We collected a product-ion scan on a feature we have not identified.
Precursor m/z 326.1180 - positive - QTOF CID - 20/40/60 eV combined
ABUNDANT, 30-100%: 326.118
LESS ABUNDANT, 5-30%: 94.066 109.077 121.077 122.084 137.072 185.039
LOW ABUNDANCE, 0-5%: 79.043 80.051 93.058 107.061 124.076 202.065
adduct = [M+H]+
formula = C14H19N3O4S
groups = carboxylic acid; aniline nitrogen; sulfonamide; pyridine; pyrrolidine
name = 7-{[6-(dimethylamino)pyridin-3-yl]sulfonyl}-7-azabicyclo[2.2.1]heptane-2-carboxylic acid
smiles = CN(C)c1ccc(S(=O)(=O)N2C3CCC2C(C(=O)O)C3)cn1
